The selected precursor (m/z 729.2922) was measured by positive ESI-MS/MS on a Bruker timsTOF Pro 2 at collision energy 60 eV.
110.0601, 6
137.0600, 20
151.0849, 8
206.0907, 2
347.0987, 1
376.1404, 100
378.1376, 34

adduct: [2M+Na]+
neutral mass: 353.1506
formula: C17H24ClN3O3
fragments: 151.0849 C6H12N2NaO+; 110.0601 C6H8NO+
smiles: CCOc1ccc(Cl)cc1CCNC(=O)N1CCCN(C)C(=O)C1
